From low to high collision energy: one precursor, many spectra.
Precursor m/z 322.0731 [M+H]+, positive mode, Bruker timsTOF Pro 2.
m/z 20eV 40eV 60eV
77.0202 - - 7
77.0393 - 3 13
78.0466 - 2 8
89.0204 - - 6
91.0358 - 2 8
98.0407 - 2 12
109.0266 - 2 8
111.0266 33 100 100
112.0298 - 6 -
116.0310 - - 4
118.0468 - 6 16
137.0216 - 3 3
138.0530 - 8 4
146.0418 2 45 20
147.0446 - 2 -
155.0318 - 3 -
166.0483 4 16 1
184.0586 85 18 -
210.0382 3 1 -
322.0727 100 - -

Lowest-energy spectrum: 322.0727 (C13H15F3NO3S+) on top. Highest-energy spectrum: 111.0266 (C6H7S+) on top.
Main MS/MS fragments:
166.0483 C6H7F3NO+; 118.0468 C5H6F2N+; 111.0266 C6H7S+
What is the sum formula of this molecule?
C13H14F3NO3S
Structure, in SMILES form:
Cc1ccc(CC(=O)N2CCC(C(=O)O)(C(F)(F)F)C2)s1
